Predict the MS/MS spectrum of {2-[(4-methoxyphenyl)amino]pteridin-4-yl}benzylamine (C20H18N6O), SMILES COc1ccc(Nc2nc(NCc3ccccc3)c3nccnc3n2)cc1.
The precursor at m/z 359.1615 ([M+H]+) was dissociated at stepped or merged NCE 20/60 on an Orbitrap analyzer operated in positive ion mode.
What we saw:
65.0382 3 C5H5+
91.0537 100 C7H7+
253.0825 13 C12H9N6O+
267.0983 10 C13H11N6O+
359.1609 91 C20H19N6O+
